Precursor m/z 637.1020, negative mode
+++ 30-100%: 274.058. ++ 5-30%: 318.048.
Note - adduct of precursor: [2M-H]-
Determine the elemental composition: C12H17NO5S2
Main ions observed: 274.058 C11H16NO3S2-
Please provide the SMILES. Cc1cc(C)c(S(=O)(=O)N2CCOCC2CC(=O)O)s1
Which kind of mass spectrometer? Bruker timsTOF Pro 2
Collision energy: 40 eV
CCS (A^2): 226.9
